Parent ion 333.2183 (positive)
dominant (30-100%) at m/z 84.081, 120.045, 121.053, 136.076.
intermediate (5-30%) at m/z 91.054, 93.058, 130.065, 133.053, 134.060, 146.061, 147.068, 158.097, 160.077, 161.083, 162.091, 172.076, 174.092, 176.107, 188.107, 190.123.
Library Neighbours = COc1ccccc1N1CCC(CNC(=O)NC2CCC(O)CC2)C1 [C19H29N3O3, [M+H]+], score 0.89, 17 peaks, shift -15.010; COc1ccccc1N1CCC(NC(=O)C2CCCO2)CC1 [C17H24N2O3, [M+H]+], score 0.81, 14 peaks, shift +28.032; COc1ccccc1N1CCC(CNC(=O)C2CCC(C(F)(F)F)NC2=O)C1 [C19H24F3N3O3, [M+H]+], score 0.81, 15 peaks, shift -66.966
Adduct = [M+H]+
Neutral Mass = 332.2100
Formula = C19H28N2O3
Smiles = c1(OC)ccccc1N1CCC(CNC(=O)COC2CCCC2)C1
Instrument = Bruker timsTOF Pro 2
Collision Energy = 60 eV
Ccs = 186.3
